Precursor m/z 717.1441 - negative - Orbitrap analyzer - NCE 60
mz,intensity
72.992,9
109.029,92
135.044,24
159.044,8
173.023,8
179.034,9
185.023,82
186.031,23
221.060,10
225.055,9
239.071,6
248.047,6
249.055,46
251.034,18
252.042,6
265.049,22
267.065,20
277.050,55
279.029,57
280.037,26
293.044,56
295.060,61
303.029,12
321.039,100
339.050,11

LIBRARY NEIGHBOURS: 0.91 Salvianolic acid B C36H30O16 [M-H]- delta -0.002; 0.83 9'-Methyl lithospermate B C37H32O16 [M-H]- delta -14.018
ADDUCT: [M-H]-
NEUTRAL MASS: 718.1534
FORMULA: C36H30O16
FRAGMENTS: 321.039 C18H9O6-; 295.060 C17H11O5-; 293.044 C17H9O5-; 185.023 C11H5O3-; 109.029 C6H5O2-
CLASS: Stilbenes
GROUPS: carboxylic acid, ester, phenol, benzene ring
SMILES: O=C(C=Cc1ccc(O)c(O)c1C(=Cc1ccc(O)c(O)c1)C(=O)OC(Cc1ccc(O)c(O)c1)C(=O)O)OC(Cc1ccc(O)c(O)c1)C(=O)O
NAME: Salvianolic acid E
